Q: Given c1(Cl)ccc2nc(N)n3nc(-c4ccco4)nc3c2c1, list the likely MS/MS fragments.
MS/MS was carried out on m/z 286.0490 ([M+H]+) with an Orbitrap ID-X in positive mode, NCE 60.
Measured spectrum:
{81.045/6%,82.029/5%,109.040/7%,123.995/2%,143.048/4%,151.006/24%,152.014/3%,158.059/3%,178.017/100%,179.025/3%,188.001/2% [C9H3ClN3+],196.028/6%,205.028/47% [C9H6ClN4+],231.044/3%}
